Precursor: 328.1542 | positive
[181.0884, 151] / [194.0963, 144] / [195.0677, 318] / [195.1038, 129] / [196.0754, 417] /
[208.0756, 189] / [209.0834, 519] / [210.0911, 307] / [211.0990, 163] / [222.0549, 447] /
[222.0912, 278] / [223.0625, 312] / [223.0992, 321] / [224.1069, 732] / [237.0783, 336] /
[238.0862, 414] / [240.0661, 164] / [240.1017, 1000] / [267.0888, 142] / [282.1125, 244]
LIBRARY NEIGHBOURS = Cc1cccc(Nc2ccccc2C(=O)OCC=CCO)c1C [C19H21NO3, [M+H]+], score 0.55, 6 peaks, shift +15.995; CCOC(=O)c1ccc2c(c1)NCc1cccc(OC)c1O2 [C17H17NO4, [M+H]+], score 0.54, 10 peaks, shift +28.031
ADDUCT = [M+H]+
FORMULA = C19H21NO4
PRECURSOR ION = C19H22NO4+
SMILES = CCOC(=O)c1c(C)n(CCO)c2c1cc(OC)c1ccccc12
INSTRUMENT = Orbitrap ID-X
COLLISION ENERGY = 60% (normalized)
